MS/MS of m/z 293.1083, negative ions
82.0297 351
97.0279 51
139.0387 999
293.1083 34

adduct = [M-H]-
neutral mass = 294.1150
formula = C13H18N4O2S
fragments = 139.0387 C5H5N3O2-, 82.0297 C4H4NO-
groups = urea; thiazole
smiles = Cc1cc(NC(=O)NC(C)(C)c2nc(C)c(C)s2)no1
instrument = Bruker timsTOF Pro 2
collision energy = 20/40/60 eV combined
ccs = 176.1
